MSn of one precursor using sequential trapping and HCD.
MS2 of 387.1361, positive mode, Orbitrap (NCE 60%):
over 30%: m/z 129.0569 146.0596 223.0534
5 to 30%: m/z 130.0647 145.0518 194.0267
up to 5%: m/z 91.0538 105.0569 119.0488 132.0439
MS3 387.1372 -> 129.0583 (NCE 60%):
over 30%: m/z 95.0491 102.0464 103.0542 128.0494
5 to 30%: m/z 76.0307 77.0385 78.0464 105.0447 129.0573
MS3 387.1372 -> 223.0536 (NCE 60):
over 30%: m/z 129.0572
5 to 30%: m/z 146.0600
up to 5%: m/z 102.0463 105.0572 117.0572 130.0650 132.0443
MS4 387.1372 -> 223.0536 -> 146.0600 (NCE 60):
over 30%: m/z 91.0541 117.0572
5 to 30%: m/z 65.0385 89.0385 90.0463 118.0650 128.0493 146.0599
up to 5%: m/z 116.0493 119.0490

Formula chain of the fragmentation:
C20H23N2O4S+ -(C11H16NO4S)-> C9H7N+
C20H23N2O4S+ -(C10H12O2)-> C10H11N2O2S+ -(CH3NOS)-> C9H8NO+
ADDUCT: [M+H]+
FORMULA: C20H22N2O4S
SMILES: CCOc1ccc(C(CO)N(C)S(=O)(=O)c2cccc3cnccc23)cc1
NAME: N-[1-(4-ethoxyphenyl)-2-hydroxyethyl]-N-methylisoquinoline-5-sulfonamide
